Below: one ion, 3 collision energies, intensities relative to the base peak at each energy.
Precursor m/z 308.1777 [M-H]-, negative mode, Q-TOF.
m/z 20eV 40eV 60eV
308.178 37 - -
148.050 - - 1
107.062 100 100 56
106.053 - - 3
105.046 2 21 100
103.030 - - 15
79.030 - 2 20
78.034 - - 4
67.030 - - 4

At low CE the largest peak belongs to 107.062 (C6H7N2-); by high CE, 105.046 (C6H5N2-) is largest.
FRAGMENTS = 107.062 C6H7N2-; 105.046 C6H5N2-; 103.030 C6H3N2-; 79.030 C4H3N2-
FORMULA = C19H23N3O
SMILES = Cc1cccc(C2(NC(=O)C(C)c3cncnc3)CCCC2)c1
